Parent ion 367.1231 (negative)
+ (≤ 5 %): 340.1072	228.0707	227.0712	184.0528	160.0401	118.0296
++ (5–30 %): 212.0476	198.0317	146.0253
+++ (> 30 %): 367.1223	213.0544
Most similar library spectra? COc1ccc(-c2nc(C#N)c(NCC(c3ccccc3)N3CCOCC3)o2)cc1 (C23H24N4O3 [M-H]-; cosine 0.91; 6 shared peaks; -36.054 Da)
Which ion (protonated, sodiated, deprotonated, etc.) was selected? [M-H]-
Formula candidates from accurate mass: C19H20N4O2S (-0.9 ppm), C14H15F3N8O (-4.7 ppm), C9H23F3N6O2S2 (+7.5 ppm), C14H25F5OS2 (+10.0 ppm); 102 CHNOPSFCl formulas within 10 ppm
Top-ranked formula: C19H20N4O2S
Annotated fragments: 213.0544 C11H7N3O2-, 212.0476 C11H6N3O2-, 198.0317 C10H4N3O2-
Which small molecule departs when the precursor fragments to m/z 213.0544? C8H12NS
Canonical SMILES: COc1ccc(-c2nc(C#N)c(NCC(c3cccs3)N(C)C)o2)cc1
MS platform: Bruker timsTOF Pro 2
CE: stepped 20/40/60 eV
CCS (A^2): 197.5
